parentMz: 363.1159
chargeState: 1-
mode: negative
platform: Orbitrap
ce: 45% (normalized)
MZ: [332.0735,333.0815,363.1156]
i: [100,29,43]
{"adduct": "[M-H]-", "candidate_formulas": "C14H22F5O3P (+1.4 ppm), C18H24ClF3S (-2.1 ppm), C12H27F2N2O2PS2 (+3.3 ppm), C21H20N2O2S (-3.8 ppm), C13H28Cl2FN2O2P (-4.9 ppm); 57 CHNOPSFCl formulas within 5 ppm", "formula": "C21H20N2O2S", "fragments": "333.0815 C20H15NO2S-; 332.0735 C20H14NO2S-", "smiles": "Cc1cc(O)c(-c2ccc(C(C)CN)cc2)c2c1[nH]c(=O)c1sccc12"}
